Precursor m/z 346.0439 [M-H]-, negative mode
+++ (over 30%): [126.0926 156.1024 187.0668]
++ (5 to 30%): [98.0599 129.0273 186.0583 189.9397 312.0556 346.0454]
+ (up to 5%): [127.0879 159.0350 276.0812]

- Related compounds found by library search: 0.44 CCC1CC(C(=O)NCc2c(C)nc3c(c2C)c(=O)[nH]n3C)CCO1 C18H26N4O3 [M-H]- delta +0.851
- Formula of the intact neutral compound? C15H19Cl2NO2S
- SMILES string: C(=O)(CSCc1ccc(Cl)cc1Cl)NC1(CCO)CCC1
- Which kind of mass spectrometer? Bruker timsTOF Pro 2
- CE: 20/40/60 eV combined
- Collision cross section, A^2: 179.0
